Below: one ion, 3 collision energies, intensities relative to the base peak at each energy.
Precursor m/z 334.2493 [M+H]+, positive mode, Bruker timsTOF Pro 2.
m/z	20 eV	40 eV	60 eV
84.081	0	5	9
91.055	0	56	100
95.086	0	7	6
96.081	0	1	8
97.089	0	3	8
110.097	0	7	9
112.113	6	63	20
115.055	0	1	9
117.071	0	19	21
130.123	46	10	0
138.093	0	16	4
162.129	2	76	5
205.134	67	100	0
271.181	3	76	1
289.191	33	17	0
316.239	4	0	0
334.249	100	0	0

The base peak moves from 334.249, C19H32N3O2+, at the lowest energy to 91.055, C7H7+, at the highest.
fragments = 289.191 C17H25N2O2+, 271.181 C17H23N2O+, 205.134 C12H17N2O+, 162.129 C11H16N+, 138.093 C8H12NO+, 130.123 C7H16NO+, 117.071 C9H9+, 112.113 C7H14N+
formula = C19H31N3O2
smiles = CN(C)CC(Cc1ccccc1)NC(=O)N1CCCC1C(C)(C)O
